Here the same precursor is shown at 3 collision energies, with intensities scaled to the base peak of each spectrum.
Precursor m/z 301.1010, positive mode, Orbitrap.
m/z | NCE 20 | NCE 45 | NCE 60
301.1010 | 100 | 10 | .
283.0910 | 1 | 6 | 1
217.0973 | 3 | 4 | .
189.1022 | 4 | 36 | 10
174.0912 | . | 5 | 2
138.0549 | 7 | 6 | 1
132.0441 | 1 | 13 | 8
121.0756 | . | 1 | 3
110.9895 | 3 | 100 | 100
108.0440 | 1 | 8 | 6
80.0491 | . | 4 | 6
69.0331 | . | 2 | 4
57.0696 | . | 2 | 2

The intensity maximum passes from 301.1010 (C16H17N2O2S+) at low energy to 110.9895 (C5H3OS+) at high energy.
Name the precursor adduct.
[M+H]+
Q: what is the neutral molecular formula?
C16H16N2O2S
Compound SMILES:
Cc1cc(NC(=O)c2ccsc2)ccc1N1CCCC1=O
